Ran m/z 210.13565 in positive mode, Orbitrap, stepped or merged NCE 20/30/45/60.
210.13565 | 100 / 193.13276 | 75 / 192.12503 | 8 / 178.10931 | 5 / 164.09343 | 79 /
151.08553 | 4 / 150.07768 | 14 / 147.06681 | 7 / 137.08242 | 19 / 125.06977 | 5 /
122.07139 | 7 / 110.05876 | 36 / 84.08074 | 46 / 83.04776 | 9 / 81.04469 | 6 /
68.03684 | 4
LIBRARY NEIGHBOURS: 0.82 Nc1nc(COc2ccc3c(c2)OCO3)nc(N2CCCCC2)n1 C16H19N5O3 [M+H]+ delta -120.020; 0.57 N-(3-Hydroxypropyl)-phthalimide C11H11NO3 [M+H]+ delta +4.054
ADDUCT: [M+H]+
NEUTRAL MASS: 209.1277
CANDIDATE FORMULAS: C6H16FN5O2 (-2.1 ppm), C9H15N5O (+3.4 ppm), C7H20N3O2P (-4.5 ppm)
FORMULA: C9H15N5O
PRECURSOR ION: C9H16N5O+
FRAGMENTS: 193.13276 C9H15N5+; 192.12503 C9H14N5+; 164.09343 C7H10N5+; 150.07768 C6H8N5+; 137.08242 C6H9N4+; 110.05876 C4H6N4+; 84.08074 C5H10N+; 83.04776 C3H5N3+
NEUTRAL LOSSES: H2O (water) to 192.12503
CLASS: Organic nitrogen compounds > Organonitrogen compounds > Amines
GROUPS: piperidine, pyrimidine
NAME: minoxidil
SMILES: N=c1nc(N2CCCCC2)cc(N)n1O
